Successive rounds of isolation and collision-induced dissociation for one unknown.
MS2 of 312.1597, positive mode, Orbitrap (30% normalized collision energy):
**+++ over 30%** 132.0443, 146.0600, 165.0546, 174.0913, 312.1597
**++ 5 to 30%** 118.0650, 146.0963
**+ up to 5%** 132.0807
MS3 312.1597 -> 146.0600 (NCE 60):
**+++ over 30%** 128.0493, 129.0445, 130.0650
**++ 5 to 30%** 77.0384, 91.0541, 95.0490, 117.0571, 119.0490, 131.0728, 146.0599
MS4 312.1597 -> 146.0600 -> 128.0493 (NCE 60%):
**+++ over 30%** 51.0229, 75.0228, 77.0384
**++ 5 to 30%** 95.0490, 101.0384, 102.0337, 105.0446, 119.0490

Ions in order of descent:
C19H22NO3+ -(C10H14O2)-> C9H8NO+ -(H2O)-> C9H6N+
adduct: [M+H]+
formula: C19H21NO3
smiles: N1(C(=O)c2ccc(OC)c(OC)c2)CCCCc2ccccc21
